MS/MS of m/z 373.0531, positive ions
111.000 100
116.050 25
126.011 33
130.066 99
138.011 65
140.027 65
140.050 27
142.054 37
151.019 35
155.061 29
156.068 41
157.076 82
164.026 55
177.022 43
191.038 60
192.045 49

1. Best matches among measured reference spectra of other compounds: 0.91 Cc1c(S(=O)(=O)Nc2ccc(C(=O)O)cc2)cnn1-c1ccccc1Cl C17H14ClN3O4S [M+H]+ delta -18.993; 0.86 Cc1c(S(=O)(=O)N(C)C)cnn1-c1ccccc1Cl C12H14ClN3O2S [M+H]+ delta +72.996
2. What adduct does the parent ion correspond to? [M+H]+
3. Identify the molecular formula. C17H13ClN4O2S
4. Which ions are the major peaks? 191.038 C10H8ClN2+, 177.022 C9H6ClN2+, 157.076 C10H9N2+, 156.068 C10H8N2+, 111.000 C6H4Cl+
5. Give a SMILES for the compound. Cc1c(S(=O)(=O)Nc2ccccc2C#N)cnn1-c1ccccc1Cl
6. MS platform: Bruker timsTOF Pro 2
7. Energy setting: 60 eV
8. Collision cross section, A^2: 179.7
